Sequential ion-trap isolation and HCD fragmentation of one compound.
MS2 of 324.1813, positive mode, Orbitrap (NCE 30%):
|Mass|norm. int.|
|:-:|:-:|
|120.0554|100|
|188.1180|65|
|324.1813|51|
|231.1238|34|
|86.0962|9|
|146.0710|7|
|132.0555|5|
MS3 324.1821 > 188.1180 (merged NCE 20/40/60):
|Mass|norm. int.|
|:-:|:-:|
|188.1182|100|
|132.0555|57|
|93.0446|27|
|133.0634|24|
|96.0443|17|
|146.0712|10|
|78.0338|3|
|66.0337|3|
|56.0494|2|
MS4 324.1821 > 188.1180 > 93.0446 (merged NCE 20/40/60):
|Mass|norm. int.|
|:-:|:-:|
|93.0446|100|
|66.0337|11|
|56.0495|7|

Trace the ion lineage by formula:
C18H22N5O+ -(C7H8N2O)-> C11H14N3+
Adduct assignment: [M+H]+. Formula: C18H21N5O. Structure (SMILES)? CC(C)CC(NC(=O)Nc1ccccc1)c1nnc2ccccn12.
